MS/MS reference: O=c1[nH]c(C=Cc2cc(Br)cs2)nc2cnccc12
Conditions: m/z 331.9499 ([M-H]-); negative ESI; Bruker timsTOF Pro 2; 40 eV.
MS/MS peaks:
- major [30-100%]: 78.9197 [Br-] 208.0534 252.0241 [C13H6N3OS-]
- moderate [5-30%]: 110.8910 220.0531
- minor [0-5%]: 192.0579 251.0162 331.9525 [C13H7BrN3OS-]
Ion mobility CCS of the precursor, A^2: 168.1
